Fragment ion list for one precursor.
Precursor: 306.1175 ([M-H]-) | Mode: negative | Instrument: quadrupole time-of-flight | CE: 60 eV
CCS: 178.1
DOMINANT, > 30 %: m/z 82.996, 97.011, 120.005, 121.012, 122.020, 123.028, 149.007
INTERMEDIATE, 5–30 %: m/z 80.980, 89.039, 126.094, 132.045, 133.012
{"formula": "C16H21NO3S", "groups": "carboxylic acid; amide; thiophene", "smiles": "O=C(O)CN(C(=O)C1CC1c1ccsc1)C1CCCCC1"}
